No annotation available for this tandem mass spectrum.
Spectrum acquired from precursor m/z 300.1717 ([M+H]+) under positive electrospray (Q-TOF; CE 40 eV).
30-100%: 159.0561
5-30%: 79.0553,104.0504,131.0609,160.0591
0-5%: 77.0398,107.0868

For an [M+H]+ ion, the uncharged species has mass 300.1717 - 1.0073 = 299.1644 Da.
22 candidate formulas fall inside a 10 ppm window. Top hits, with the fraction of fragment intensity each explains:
C15H26NO3P -2.0 ppm, 95%
C16H26ClNO2 -2.6 ppm, 89%
C17H21N3O2 +3.5 ppm, 95%
Candidate C17H21N3O2 preferred (+3.5 ppm, RDBE 9); candidates such as C15H26NO3P achieve the same coverage only with more heteroatom kinds.
Consistent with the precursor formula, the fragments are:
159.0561 C9H7N2O+, loss of C8H15NO
131.0609 C8H7N2+, loss of C9H15NO2
104.0504 C7H6N+, loss of C10H16N2O2
79.0553 C6H7+, loss of C11H15N3O2
Fragment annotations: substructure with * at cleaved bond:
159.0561 *C(=O)c1cc(C)cc2c[nH]nc12
131.0609 *c1cc(C)cc2c[nH]nc12
Formula C17H21N3O2 - structure Cc1cc(C(=O)N2CCC(O)C23CCCC3)c2n[nH]cc2c1.
